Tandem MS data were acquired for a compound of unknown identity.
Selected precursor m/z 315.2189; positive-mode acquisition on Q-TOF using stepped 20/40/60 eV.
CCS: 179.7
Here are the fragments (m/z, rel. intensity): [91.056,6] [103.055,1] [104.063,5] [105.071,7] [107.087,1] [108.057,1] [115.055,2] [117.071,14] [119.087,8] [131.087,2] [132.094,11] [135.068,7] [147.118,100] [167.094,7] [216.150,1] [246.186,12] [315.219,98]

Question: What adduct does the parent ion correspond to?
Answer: [M+H]+
Question: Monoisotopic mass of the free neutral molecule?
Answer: 314.2107
Question: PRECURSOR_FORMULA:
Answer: C18H27N4O+
Question: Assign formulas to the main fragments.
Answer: 246.186 C16H24NO+; 147.118 C11H15+; 117.071 C9H9+
Question: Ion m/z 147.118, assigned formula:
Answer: C11H15+
Question: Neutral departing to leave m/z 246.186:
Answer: C2H3N3
Question: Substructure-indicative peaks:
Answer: 91.056 = benzyl/tropylium
Question: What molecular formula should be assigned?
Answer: C18H26N4O
Question: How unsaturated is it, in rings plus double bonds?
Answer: 8
Question: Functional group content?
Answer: methoxy, tertiary amine, benzene ring, pyrrolidine
Question: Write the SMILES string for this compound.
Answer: COC1CC(c2ncn[nH]2)N(Cc2cccc(C(C)(C)C)c2)C1
